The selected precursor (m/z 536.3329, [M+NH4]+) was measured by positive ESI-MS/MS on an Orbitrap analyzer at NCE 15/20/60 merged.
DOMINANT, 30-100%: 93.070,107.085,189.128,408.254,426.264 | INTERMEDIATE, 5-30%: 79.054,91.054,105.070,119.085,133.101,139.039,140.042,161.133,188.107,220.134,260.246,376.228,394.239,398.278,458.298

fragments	426.264 C26H36NO4+, 408.254 C26H34NO3+, 91.054 C7H7+
formula	C28H42N2O7
rdbe	9
smiles	COC1CCC=C(C)C(=O)Nc2cc(O)cc(c2)CC(C)CC(OC)C(O)C(C)C=C(C)C1OC(N)=O
main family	Streptomycetaceae
